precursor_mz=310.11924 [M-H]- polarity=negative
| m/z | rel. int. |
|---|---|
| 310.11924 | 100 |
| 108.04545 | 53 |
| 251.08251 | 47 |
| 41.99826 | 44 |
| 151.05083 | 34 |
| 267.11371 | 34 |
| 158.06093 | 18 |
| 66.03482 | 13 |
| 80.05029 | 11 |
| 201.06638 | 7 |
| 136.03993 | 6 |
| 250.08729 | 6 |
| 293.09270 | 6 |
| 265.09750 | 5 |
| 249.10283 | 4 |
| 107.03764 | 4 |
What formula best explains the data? C17H17N3O3
Major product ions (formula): 267.11371 C16H15N2O2-; 251.08251 C15H11N2O2-; 151.05083 C7H7N2O2-; 108.04545 C6H6NO-; 41.99826 CNO-
Structural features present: amide; benzene ring; pyridine
Putative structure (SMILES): Cc1cc(C(=O)N2Cc3ccccc3CC2C(N)=O)cc(=O)[nH]1
Instrument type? Orbitrap ID-X, MSn scans merged into one pseudo-MS2
Which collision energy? stepped or merged NCE 20/30/40/60
